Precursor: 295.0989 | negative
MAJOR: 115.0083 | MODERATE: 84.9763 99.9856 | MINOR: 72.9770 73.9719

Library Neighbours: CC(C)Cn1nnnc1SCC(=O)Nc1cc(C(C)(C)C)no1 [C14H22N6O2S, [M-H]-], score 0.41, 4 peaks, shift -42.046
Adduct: [M-H]-
Neutral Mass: 296.1055
Candidate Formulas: C9H10F2N10 (+1.3 ppm), C11H16N6O2S (+2.1 ppm), C9H21N4O3PS (-3.5 ppm), C11H18F6S (+9.6 ppm); 38 CHNOPSFCl formulas within 10 ppm
Formula: C11H16N6O2S
Smiles: Cn1nnnc1SCC(=O)Nc1cc(C(C)(C)C)no1
Instrument: Bruker timsTOF Pro 2
Collision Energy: 60 eV
Ccs: 171.9
